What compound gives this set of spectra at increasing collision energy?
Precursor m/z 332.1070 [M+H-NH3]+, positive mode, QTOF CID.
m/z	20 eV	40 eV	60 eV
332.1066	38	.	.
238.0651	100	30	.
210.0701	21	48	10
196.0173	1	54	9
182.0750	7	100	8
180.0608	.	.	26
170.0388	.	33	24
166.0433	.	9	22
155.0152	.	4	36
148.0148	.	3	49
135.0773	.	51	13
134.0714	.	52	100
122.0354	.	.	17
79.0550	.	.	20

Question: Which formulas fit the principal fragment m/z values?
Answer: 238.0651 C10H12N3O2S+, 210.0701 C9H12N3OS+, 196.0173 C7H6N3O2S+, 182.0750 C8H12N3S+, 180.0608 C8H10N3S+, 170.0388 C6H8N3OS+, 166.0433 C7H8N3S+, 148.0148 C6H2N3O2+
Question: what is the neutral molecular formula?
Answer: C16H20N4O3S
Question: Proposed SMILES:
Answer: CSc1nn(C)c(NC(=O)CCCOc2ccccc2)c1C(N)=O
